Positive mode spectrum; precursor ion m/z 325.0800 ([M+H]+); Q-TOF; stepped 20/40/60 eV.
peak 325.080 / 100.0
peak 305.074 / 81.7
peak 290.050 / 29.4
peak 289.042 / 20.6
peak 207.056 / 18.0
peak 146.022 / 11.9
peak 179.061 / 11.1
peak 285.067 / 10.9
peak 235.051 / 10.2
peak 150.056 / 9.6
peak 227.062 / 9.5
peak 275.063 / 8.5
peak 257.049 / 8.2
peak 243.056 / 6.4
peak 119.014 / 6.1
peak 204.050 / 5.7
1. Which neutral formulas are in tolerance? C15H11F3N2O3 (+1.7 ppm), C10H15ClF2N6S (-2.5 ppm), C7H19Cl2FN6OS (+7.7 ppm), C13H11ClF2N6 (+7.9 ppm); 90 CHNOPSFCl formulas within 10 ppm
2. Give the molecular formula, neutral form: C15H11F3N2O3
3. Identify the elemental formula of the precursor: C15H12F3N2O3+
4. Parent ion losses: FH (hydrogen fluoride) to 305.074
5. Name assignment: N-(1,3-dioxaindan-5-yl)-N-methyl-2-(trifluoromethyl)pyridine-3-carboxamide
6. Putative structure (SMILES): CN(C(=O)c1cccnc1C(F)(F)F)c1ccc2c(c1)OCO2
